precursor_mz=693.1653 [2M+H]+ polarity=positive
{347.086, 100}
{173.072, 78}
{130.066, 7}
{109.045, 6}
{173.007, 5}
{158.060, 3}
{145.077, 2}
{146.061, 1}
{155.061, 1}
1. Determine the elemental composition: C17H15FN2O3S
2. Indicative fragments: 109.045 = fluorobenzyl
3. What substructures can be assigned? sulfonamide, benzene ring, pyridine, aryl fluoride
4. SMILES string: c1(=O)cc(CNS(=O)(=O)c2ccc(F)cc2C)c2ccccc2[nH]1
5. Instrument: Bruker timsTOF Pro 2
6. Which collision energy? 60 eV
7. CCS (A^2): 245.5
